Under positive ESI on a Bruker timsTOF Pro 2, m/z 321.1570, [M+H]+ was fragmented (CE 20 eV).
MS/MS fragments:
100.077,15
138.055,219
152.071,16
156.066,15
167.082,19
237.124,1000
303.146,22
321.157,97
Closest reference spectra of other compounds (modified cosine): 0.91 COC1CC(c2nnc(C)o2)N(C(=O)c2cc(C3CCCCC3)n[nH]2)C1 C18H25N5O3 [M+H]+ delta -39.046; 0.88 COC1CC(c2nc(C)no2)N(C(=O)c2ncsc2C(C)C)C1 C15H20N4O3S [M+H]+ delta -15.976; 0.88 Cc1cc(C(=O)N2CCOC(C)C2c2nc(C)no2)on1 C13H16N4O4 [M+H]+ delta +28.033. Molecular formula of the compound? C15H20N4O4. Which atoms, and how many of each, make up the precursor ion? C15H21N4O4+. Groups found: amide, morpholine. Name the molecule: (2R,3S)-2-methyl-3-(3-methyl-1,2,4-oxadiazol-5-yl)-4-(2-propyl-1,3-oxazole-4-carbonyl)morpholine. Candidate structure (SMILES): CCCc1nc(C(=O)N2CCOC(C)C2c2nc(C)no2)co1.
